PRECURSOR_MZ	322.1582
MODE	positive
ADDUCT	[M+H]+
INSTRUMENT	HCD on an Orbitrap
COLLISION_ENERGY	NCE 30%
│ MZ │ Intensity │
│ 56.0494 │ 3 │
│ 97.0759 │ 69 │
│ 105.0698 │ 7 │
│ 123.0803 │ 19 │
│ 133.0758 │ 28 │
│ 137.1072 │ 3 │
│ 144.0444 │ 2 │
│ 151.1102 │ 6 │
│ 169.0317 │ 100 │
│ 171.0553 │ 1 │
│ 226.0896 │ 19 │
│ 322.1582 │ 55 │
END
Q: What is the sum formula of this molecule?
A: C16H23N3O2S
Q: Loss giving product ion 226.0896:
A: C5H8N2
Q: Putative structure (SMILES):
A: c1(C)ccc(S(=O)(=O)NCC(C)n2nc(C)cc2C)cc1C
